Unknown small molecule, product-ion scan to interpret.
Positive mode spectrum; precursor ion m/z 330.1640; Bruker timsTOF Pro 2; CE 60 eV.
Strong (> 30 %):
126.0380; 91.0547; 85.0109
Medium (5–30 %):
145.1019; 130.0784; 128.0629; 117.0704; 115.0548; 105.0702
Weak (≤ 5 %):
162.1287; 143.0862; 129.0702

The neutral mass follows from [M+H]+ as 330.1640 - 1.0073 = 329.1567 Da.
Of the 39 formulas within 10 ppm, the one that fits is C18H23N3OS (+1.6 ppm, RDBE 9).
Product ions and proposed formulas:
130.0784 C10H10+, loss of C8H14N3OS
128.0629 C10H8+, loss of C8H16N3OS
126.0380 C6H8NS+, loss of C12H16N2O
117.0704 C9H9+, loss of C9H15N3OS
115.0548 C9H7+, loss of C9H17N3OS
105.0702 C8H9+, loss of C10H15N3OS
91.0547 C7H7+, loss of C11H17N3OS; benzyl/tropylium
Structural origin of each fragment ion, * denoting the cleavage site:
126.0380 *C(C)c1csc(C)n1
105.0702 *C(*)Cc1ccccc1
91.0547 *Cc1ccccc1
Taken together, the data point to Cc1nc(C(C)NC(=O)N2CCC(Cc3ccccc3)C2)cs1 (C18H23N3OS).
